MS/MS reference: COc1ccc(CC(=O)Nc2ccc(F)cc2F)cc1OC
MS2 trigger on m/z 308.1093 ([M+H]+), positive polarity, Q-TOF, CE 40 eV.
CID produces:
mz,intensity
91.054,38
107.049,121
108.057,68
130.046,27
135.044,50
136.052,50
151.076,999
Collision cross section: 171.5
